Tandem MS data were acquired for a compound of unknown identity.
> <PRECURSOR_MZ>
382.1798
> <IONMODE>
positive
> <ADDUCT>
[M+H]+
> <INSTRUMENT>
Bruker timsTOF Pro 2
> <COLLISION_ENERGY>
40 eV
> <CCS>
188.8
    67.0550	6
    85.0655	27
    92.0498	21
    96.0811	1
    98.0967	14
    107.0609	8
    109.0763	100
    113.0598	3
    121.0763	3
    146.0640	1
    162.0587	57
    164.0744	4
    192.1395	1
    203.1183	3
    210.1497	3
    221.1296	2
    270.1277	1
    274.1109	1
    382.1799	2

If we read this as [M+H]+, the neutral should be 382.1798 - 1.0073 = 381.1725 Da.
Of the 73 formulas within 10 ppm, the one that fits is C18H27N3O4S (+0.8 ppm, RDBE 7).
Fragments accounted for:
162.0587 C6H12NO2S+, loss of C12H16N2O2
109.0763 C6H9N2+, loss of C12H19NO4S
98.0967 C6H12N+, loss of C12H16N2O4S
92.0498 C6H6N+, loss of C12H22N2O4S
85.0655 C5H9O+, loss of C13H19N3O3S
It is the C18H27N3O4S compound drawn as O=C(C1CCOCC1)N1CCCC(CS(=O)(=O)NCc2ccccn2)C1.
